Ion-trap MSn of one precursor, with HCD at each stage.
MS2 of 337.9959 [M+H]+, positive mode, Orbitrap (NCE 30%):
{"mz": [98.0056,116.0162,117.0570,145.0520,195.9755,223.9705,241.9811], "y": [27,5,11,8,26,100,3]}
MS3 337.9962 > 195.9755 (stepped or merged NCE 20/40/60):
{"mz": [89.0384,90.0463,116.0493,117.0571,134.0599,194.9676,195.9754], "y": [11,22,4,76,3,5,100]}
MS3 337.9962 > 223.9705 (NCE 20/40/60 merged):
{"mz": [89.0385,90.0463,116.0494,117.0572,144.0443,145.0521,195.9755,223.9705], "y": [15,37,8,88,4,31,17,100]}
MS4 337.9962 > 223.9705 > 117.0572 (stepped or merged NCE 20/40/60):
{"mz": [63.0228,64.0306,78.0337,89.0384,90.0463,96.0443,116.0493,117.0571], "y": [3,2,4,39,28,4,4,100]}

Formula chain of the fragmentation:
C13H13BrN3OS+ -(C5H6N2OS)-> C8H7BrN+
C13H13BrN3OS+ -(C4H6N2S)-> C9H7BrNO+ -(CBrO)-> C8H7N+
FORMULA	C13H12BrN3OS
SMILES	O=C(NCc1nccs1)c1cc(Br)cnc1C1CC1
